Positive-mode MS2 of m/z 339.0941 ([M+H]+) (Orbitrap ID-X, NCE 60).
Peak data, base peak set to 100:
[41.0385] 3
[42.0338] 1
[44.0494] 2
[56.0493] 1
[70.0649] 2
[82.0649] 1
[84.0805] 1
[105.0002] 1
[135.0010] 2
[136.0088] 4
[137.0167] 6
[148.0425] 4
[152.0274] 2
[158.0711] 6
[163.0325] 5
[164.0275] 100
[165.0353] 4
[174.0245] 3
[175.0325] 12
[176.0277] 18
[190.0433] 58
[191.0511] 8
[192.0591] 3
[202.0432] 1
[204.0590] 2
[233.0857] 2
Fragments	191.0511 C9H9N3S+, 190.0433 C9H8N3S+, 176.0277 C8H6N3S+, 175.0325 C9H7N2S+, 164.0275 C7H6N3S+
Formula	C14H18N4O2S2
Smiles	CN(CC1CN(c2ncnc3ccsc23)C1)S(=O)(=O)C1CC1
Name	N-methyl-N-[(1-{thieno[3,2-d]pyrimidin-4-yl}azetidin-3-yl)methyl]cyclopropanesulfonamide
